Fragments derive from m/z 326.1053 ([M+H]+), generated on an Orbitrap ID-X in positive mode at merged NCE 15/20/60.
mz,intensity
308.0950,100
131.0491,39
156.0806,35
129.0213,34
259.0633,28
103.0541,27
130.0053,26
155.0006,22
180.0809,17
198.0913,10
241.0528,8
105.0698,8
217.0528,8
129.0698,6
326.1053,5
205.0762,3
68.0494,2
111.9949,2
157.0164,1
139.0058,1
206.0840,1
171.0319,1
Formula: C18H16ClN3O
Precursor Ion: C18H17ClN3O+
Rdbe: 12
Smiles: O=C(CC(c1ccccc1)n1cccc1)Nc1ccc(Cl)cn1
Name: N-(5-chloropyridin-2-yl)-3-phenyl-3-(1H-pyrrol-1-yl)propanamide
